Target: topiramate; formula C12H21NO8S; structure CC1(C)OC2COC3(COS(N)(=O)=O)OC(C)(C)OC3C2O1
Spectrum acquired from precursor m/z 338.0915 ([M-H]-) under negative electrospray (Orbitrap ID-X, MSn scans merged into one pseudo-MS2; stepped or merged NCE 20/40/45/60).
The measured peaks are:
mass:
77.965,79.957,95.976,338.090
RA:
100,24,29,84
